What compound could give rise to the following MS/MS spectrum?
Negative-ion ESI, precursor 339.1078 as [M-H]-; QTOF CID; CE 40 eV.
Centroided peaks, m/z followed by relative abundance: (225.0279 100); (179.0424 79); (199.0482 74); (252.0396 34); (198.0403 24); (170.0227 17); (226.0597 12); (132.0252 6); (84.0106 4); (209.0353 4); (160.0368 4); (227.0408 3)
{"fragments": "252.0396 C11H5F3N3O-, 226.0597 C10H7F3N3-, 84.0106 C3H2NO2-", "formula": "C15H15F3N4O2", "rdbe": "9", "smiles": "O=C(Nc1cnn(-c2ccc(C(F)(F)F)cc2)c1)N1CCC(O)C1"}
